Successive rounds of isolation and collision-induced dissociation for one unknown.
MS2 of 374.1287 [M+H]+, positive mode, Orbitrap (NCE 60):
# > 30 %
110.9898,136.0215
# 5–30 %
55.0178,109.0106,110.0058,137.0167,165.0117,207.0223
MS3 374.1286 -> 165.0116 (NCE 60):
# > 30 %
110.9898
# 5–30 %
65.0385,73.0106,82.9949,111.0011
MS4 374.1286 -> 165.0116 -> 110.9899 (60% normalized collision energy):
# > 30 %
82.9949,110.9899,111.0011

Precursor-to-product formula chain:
C17H20N5O3S+ -(C10H15N3O2)-> C7H5N2OS+ -(C2H2N2)-> C5H3OS+
1. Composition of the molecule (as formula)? C17H19N5O3S
2. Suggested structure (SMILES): Cc1noc(C2CCN(C(=O)CCc3nnc(-c4ccsc4)o3)CC2)n1
